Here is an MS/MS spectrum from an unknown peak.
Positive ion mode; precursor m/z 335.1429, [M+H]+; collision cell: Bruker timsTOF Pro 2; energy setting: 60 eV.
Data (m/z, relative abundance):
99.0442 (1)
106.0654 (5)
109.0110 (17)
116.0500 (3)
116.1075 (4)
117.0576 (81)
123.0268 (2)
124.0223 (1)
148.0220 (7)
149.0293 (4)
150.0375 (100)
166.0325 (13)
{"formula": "C17H22N2O3S", "groups": "amide; lactam; thioether; benzene ring; morpholine", "smiles": "CCC1CN(C(=O)CCN2C(=O)CSc3ccccc32)CCO1", "name": "4-[3-(2-ethylmorpholin-4-yl)-3-oxopropyl]-3,4-dihydro-2H-1,4-benzothiazin-3-one"}
